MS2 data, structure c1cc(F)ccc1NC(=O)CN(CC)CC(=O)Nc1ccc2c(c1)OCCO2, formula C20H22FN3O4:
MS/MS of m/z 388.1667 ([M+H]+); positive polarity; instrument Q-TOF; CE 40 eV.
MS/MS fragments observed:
m_z = 164.0714; ab = 100
m_z = 124.0562; ab = 46
m_z = 209.1095; ab = 26
m_z = 249.1233; ab = 10
Ion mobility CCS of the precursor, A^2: 199.6
